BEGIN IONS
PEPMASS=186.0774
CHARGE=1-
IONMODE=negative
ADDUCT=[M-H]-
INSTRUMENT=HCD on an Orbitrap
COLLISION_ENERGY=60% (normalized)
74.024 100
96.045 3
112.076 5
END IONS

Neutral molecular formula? C8H13NO4. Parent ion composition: C8H12NO4-. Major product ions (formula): 112.076 C6H10NO-, 96.045 C5H6NO-, 74.024 C2H4NO2-. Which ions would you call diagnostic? 74.024 = glycinate. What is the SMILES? O=C(O)CNC(=O)C1CCOCC1.
